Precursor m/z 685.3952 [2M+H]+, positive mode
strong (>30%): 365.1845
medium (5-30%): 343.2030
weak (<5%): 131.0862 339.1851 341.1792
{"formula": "C20H26N2O3", "smiles": "COC(=O)C1CC12CCN(C(=O)NCc1ccc(C3CC3)cc1)CC2", "instrument": "Bruker timsTOF Pro 2", "collision_energy": "20 eV", "ccs": "264.8"}
